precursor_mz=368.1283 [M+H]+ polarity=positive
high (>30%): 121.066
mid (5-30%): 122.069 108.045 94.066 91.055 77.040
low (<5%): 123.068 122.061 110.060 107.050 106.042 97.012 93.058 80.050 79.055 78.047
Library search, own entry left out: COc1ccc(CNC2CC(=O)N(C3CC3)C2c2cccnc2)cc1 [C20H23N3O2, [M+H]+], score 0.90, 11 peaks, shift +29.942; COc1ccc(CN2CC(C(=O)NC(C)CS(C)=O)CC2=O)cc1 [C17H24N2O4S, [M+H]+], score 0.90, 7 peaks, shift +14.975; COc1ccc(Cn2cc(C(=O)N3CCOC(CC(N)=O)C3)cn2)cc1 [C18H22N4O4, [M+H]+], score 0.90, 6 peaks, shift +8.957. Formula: C16H21N3O5S. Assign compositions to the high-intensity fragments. 121.066 C8H9O+; 108.045 C6H6NO+; 106.042 C5H4N3+; 94.066 C6H8N+; 91.055 C7H7+; 78.047 C6H6+; 77.040 C6H5+. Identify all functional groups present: amide; sulfone; methoxy; urea; benzene ring. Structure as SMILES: COc1ccc(CNC(=O)N2CC3(C2)C(C(N)=O)CCS3(=O)=O)cc1. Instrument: Bruker timsTOF Pro 2. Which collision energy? 60 eV. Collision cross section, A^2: 187.0.
